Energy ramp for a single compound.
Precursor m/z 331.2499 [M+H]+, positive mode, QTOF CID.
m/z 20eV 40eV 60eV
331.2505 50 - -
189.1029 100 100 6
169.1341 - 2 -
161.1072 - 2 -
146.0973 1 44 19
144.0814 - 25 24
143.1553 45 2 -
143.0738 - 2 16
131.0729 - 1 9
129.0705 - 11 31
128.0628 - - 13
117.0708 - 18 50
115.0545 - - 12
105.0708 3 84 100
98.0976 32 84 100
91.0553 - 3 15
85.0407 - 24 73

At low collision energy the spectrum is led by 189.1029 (C11H13N2O+); at high energy, 98.0976 (C6H12N+) takes over.
Question: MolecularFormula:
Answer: C19H30N4O
Question: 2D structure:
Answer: CN(C)CC1CCN(C(=O)NCC2Cc3ccccc3CN2)CC1
